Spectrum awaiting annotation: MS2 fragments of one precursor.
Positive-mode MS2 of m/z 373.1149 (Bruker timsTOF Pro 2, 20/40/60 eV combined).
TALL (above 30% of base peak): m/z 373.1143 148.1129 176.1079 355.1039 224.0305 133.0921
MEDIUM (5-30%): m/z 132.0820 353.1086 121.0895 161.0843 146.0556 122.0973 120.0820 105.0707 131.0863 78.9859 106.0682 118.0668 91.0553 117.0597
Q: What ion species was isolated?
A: [M+H]+
Q: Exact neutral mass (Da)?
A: 372.1068
Q: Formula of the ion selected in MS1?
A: C15H19F2N4O3S+
Q: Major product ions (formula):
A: 355.1039 C15H17F2N4O2S+; 353.1086 C15H18FN4O3S+; 78.9859 CH3O2S+
Q: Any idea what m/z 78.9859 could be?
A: CH3O2S+
Q: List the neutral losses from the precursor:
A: H2O (water) to 355.1039, FH (hydrogen fluoride) to 353.1086
Q: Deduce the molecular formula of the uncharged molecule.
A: C15H18F2N4O3S
Q: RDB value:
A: 8
Q: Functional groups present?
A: amide, benzene ring
Q: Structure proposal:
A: Cc1cc(C)ccc1NC(=O)C(C)n1nc(C(F)F)c(S(C)(=O)=O)n1
